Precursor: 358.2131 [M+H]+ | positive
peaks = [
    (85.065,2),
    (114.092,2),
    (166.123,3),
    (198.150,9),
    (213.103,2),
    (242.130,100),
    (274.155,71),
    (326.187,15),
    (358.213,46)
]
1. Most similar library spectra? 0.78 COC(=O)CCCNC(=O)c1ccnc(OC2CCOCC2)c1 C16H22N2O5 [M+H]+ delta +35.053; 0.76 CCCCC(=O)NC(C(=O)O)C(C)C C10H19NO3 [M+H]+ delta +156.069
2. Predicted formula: C20H27N3O3
3. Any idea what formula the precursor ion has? C20H28N3O3+
4. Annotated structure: CCC(C)C(=O)N1CCC(OC)(c2nc(Cc3ccccc3)no2)CC1
5. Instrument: Bruker timsTOF Pro 2
6. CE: 20 eV
7. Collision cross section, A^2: 187.3
